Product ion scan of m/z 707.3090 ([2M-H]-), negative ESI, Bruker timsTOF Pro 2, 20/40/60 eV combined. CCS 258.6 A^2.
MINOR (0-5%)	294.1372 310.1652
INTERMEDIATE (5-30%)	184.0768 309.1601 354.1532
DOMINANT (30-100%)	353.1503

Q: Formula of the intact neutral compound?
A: C20H22N2O4
Q: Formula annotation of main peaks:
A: 353.1503 C20H21N2O4-, 309.1601 C19H21N2O2-, 184.0768 C12H10NO-
Q: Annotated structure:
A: COc1ccc(-c2cncc(C(=O)N3CCC(C(=O)O)CC3C)c2)cc1
Q: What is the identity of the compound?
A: rac-(2R,4R)-1-[5-(4-methoxyphenyl)pyridine-3-carbonyl]-2-methylpiperidine-4-carboxylic acid
